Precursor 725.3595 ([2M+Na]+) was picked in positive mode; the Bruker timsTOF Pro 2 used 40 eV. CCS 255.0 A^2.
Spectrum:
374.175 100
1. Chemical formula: C19H26FNO4
